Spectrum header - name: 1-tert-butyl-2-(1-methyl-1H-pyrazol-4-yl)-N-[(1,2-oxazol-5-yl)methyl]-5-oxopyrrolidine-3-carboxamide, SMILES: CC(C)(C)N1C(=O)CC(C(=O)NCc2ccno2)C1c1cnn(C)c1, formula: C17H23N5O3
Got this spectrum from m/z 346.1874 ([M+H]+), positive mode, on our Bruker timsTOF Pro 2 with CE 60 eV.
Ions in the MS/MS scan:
**big peaks, above 30% of base peak** 110.0721, 119.0612, 121.0769, 147.0563
**mid-size peaks, 5-30%** 80.0500, 82.0294, 83.0610, 92.0500, 93.0452, 93.0579, 94.0654, 95.0605, 105.0455, 107.0610, 135.0560, 136.0872, 149.0719, 164.0831, 165.0666, 191.0937
CCS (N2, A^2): 178.6
